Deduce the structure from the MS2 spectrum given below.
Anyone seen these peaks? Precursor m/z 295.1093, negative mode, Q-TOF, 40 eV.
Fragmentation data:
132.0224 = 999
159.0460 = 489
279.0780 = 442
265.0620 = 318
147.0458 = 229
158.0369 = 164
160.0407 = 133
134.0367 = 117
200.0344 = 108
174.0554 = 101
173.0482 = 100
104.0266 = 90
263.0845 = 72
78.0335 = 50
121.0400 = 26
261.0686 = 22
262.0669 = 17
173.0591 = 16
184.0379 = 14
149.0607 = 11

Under [M-H]-, neutral M equals 295.1093 + 1.0073 = 296.1166 Da.
Got 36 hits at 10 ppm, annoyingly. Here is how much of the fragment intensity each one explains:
C17H16N2O3 +1.6 ppm, 99%
C11H17N6O2P +5.1 ppm, 98%
C10H13FN8O2 +6.8 ppm, 98%
Most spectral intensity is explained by C17H16N2O3; it sits at +1.6 ppm with RDBE 11.
Fragments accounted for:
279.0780 C16H11N2O3-, loss of CH4
265.0620 C15H9N2O3-, loss of C2H6
159.0460 C10H7O2-, loss of C7H8N2O
147.0458 C9H7O2-, loss of C8H8N2O
132.0224 C8H4O2-, loss of C9H11N2O
On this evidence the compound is N-[1-(7-methoxy-1-benzofuran-2-yl)ethyl]pyridine-3-carboxamide (C17H16N2O3), SMILES COc1cccc2cc(C(C)NC(=O)c3cccnc3)oc12.
